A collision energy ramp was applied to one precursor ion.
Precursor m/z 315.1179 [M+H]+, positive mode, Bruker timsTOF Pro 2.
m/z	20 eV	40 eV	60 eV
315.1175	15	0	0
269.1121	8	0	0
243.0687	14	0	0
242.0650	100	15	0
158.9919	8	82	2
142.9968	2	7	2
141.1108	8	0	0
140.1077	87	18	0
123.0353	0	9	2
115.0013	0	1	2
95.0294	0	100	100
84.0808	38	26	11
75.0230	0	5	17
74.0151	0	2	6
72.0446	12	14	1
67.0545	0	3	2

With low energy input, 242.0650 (C11H13FNO2S+) is the prominent product ion; with high energy input, 95.0294 (C6H4F+) is.
FRAGMENTS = 242.0650 C11H13FNO2S+; 158.9919 C6H4FO2S+; 140.1077 C8H14NO+; 95.0294 C6H4F+; 84.0808 C5H10N+; 75.0230 C6H3+; 72.0446 C3H6NO+
FORMULA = C14H19FN2O3S
SMILES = CCNC(=O)C1(NS(=O)(=O)c2ccc(F)cc2)CCCC1
